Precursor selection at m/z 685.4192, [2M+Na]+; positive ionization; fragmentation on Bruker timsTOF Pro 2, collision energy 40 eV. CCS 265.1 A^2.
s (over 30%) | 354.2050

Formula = C20H29NO3
